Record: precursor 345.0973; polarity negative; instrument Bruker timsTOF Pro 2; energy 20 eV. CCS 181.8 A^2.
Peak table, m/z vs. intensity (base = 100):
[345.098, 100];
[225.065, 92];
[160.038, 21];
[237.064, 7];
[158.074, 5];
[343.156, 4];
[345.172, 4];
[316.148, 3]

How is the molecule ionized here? [M-H]-
Based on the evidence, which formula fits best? C17H13F3N4O
Write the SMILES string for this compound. Cc1c(C(=O)Nc2cccnc2)cnn1-c1cccc(C(F)(F)F)c1
